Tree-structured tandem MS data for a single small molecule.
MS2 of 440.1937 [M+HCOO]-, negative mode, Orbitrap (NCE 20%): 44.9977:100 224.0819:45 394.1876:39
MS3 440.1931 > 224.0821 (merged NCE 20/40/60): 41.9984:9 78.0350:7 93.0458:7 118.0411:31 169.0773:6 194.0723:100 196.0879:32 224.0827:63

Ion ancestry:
C22H26N5O5- -(C9H16N2O4)-> C13H10N3O-
FORMULA: C21H25N5O3
NAME: N-[3-(MORPHOLIN-4-YL)PROPYL]-2-{2-OXO-3-PHENYL-1H,2H,3H-IMIDAZO[4,5-B]PYRIDIN-1-YL}ACETAMIDE
SMILES: c1ccccc1-n1c(=O)n(CC(=O)NCCCN2CCOCC2)c2cccnc21
